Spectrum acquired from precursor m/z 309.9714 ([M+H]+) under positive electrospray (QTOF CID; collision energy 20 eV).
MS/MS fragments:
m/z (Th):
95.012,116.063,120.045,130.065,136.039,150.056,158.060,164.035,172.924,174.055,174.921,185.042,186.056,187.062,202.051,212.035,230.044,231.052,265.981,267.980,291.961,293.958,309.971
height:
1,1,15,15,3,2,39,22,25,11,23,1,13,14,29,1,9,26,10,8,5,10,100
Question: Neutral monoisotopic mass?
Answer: 308.9637
Question: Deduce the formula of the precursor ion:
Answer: C12H9BrNO4+
Question: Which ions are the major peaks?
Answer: 231.052 C12H9NO4+, 202.051 C11H8NO3+, 158.060 C10H8NO+
Question: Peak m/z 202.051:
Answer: C11H8NO3+
Question: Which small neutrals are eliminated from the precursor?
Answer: Br (a bromine radical) to 231.052
Question: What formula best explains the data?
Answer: C12H8BrNO4
Question: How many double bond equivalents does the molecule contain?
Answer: 9
Question: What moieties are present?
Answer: carboxylic acid; amide; benzene ring; furan; aryl bromide
Question: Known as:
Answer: 4-(5-bromofuran-3-amido)benzoic acid
Question: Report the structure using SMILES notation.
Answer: O=C(O)c1ccc(NC(=O)c2coc(Br)c2)cc1
